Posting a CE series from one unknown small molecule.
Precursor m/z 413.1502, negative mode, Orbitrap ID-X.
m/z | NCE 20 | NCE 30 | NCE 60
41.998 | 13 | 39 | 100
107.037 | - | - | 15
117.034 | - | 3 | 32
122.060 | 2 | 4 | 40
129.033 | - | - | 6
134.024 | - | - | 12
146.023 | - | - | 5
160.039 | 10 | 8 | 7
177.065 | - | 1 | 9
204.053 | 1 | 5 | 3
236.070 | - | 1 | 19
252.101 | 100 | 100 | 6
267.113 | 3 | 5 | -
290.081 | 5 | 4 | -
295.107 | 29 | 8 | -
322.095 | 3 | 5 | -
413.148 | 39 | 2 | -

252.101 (C16H14NO2-) is most intense at low collision energy but is overtaken by 41.998 (CNO-) at high collision energy.
Q: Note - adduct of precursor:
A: [M-H]-
Q: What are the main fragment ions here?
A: 295.107 C17H15N2O3-; 252.101 C16H14NO2-; 236.070 C15H10NO2-; 160.039 C9H6NO2-; 134.024 C7H4NO2-; 122.060 C7H8NO-; 117.034 C8H5O-; 107.037 C6H5NO-
Q: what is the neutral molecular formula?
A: C25H22N2O4
Q: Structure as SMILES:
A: COc1cccc(NC(=O)C(Cc2ccccc2)NC(=O)c2cc3ccccc3o2)c1
Q: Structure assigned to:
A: EiM08-08779
